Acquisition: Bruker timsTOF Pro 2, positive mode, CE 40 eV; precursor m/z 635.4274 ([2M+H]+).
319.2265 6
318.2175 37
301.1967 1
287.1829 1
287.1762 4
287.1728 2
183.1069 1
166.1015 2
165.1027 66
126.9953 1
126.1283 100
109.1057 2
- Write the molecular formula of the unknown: C18H27N3O2
- Which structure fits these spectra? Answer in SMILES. CNC(=O)c1ccc(C)c(NC(=O)C(N)CC2CCCCC2)c1
